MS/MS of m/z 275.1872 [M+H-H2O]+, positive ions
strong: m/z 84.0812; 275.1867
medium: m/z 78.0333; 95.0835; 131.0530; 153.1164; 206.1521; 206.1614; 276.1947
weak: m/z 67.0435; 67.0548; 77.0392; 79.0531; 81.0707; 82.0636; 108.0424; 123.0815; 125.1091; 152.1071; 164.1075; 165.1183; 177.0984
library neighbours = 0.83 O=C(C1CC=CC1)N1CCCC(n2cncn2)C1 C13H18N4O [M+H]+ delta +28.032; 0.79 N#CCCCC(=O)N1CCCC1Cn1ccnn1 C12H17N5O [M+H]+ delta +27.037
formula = C15H24N4O2
fragments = 206.1521 C13H20NO+; 84.0812 C5H10N+; 78.0333 C5H4N+
diagnostic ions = 84.0812 = tetrahydropyridinium (piperidine type)
smiles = O=C(CC1CCCCC1O)N1CCCC(n2ccnn2)C1
instrument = Bruker timsTOF Pro 2
collision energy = 20/40/60 eV combined
ccs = 161.2
